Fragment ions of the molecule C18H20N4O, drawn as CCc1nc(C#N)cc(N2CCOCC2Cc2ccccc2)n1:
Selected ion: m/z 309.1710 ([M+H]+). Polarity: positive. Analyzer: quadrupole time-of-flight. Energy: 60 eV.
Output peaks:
strong (>30%): 91.055 93.046 94.041 115.055 120.056 132.057 133.064 148.088 160.086 161.086 172.088 173.083 175.099 187.098
medium (5-30%): 117.071
Collision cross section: 171.6
